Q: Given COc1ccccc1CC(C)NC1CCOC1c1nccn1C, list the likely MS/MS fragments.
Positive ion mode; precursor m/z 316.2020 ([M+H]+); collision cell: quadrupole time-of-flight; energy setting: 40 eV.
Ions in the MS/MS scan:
# strong (>30%)
121.065
# medium (5-30%)
91.055 / 95.061 / 113.072 / 123.092 / 149.097 / 151.087
# weak (<5%)
93.070
